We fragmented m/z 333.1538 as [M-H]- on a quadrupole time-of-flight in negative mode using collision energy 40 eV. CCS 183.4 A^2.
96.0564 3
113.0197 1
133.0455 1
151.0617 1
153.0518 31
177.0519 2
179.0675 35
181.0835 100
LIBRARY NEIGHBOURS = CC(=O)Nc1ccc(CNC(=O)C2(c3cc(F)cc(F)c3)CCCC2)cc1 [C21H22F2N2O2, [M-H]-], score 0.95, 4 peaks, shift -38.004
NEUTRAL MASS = 334.1605
CANDIDATE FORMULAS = C12H26N6OS2 (+0.4 ppm), C17H20F2N4O (+1.7 ppm), C19H26O3S (+2.4 ppm), C8H24ClFN8O3 (-9.9 ppm); 39 CHNOPSFCl formulas within 10 ppm
FORMULA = C17H20F2N4O
PRECURSOR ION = C17H19F2N4O-
FRAGMENTS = 181.0835 C11H11F2-; 179.0675 C11H9F2-; 153.0518 C9H7F2-
SMILES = CCc1nc(CNC(=O)C2(c3cc(F)cc(F)c3)CCCC2)n[nH]1
